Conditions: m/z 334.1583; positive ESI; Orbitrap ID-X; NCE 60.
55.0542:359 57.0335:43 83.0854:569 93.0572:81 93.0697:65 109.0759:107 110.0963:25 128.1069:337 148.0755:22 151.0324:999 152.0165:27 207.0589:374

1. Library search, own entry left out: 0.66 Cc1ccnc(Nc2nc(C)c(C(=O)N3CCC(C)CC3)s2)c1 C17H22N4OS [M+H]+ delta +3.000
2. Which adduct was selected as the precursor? [M+H]+
3. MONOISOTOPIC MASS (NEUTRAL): 333.1511
4. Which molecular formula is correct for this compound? C17H23N3O2S
5. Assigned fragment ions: 207.0589 C10H11N2OS+; 151.0324 C7H7N2S+; 83.0854 C6H11+
6. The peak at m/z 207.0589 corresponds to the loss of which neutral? C7H13NO
7. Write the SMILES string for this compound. CCC(=O)Nc1cccc(NC(=S)NC(=O)C2CCCCC2)c1
